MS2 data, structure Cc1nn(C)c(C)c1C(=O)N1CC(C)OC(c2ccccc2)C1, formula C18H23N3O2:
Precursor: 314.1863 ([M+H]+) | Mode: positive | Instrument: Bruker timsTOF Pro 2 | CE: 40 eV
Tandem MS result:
79.0548 / 4
84.0448 / 15
103.0552 / 18
109.0769 / 5
121.0660 / 13
137.0721 / 100
213.1388 / 3
314.1869 / 11
CCS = 183.2
